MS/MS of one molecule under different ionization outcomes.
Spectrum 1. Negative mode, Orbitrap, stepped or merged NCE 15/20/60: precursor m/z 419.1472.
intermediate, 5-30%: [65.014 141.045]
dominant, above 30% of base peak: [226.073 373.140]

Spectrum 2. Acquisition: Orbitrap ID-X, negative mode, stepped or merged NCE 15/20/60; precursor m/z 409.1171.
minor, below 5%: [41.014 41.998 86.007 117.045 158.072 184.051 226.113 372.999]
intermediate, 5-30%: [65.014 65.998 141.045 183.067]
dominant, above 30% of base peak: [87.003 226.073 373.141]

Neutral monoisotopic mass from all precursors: 374.1490 from 419.1472 as [M+HCOO]-; 374.1477 from 409.1171 as [M+Cl]-.
Q: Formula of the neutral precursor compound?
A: C20H18N6O2
Q: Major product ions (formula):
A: from the [M+HCOO]- precursor, 373.140 C20H17N6O2-; 226.073 C11H8N5O-; 65.014 C3HN2-
Q: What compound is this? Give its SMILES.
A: NC(=O)CC(Nc1nc2c(cnn2-c2ccccc2)c(=O)[nH]1)c1ccccc1
